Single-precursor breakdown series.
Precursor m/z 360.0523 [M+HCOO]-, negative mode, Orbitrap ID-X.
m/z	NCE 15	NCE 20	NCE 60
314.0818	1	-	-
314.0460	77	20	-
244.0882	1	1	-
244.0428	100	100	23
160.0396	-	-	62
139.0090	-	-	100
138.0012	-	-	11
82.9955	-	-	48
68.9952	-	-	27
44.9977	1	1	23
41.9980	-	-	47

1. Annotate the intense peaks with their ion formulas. 314.0460 C14H11F3NO2S-, 160.0396 C9H6NO2-, 68.9952 CF3-, 41.9980 CNO-
2. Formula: C14H12F3NO2S
3. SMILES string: O=C(NCC(O)(c1ccccc1)C(F)(F)F)c1ccsc1
